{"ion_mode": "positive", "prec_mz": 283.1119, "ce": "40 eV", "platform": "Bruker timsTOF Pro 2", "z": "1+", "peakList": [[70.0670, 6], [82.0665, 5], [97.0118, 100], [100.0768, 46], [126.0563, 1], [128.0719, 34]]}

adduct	[M+H]+
neutral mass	282.1038
precursor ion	C13H19N2O3S+
fragments	128.0719 C6H10NO2+, 100.0768 C5H10NO+, 97.0118 C5H5S+
diagnostic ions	70.0670 = pyrrolinium (proline/pyrrolidine immonium)
formula	C13H18N2O3S
rdbe	6
groups	carboxylic acid; amide; tertiary amine; pyrrolidine; thiophene
smiles	CN(Cc1cccs1)C(=O)CN1CCCC1C(=O)O
